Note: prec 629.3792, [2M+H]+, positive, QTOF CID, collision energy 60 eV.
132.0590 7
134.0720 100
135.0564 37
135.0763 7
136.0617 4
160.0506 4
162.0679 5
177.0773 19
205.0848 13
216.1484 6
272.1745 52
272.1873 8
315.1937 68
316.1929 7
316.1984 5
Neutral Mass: 314.1855
Formula: C16H22N6O
Fragments: 315.1937 C16H23N6O+; 272.1873 C15H22N5+; 205.0848 C8H9N6O+
Smiles: CC1CC(C)CC(NC(=O)c2cccc(-n3nnnc3N)c2)C1
